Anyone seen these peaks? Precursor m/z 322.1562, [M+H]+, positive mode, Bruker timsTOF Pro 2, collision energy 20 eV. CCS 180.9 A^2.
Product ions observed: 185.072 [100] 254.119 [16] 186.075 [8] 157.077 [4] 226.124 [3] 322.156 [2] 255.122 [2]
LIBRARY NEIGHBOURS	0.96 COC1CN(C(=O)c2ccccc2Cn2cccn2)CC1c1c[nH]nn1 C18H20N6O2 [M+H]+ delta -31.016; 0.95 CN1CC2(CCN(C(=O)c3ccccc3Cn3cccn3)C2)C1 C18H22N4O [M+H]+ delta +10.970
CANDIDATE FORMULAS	C11H21ClFN7O (+2.8 ppm), C19H19N3O2 (+3.7 ppm), C10H22F3N3O5 (-6.9 ppm), C14H17F2N7 (-7.6 ppm), C24H19N (-8.8 ppm); 33 CHNOPSFCl formulas within 10 ppm
FORMULA	C19H19N3O2
PRECURSOR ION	C19H20N3O2+
GROUPS	amide, benzene ring, pyrazole
SMILES	CCOc1ccccc1NC(=O)c1ccc(Cn2cccn2)cc1
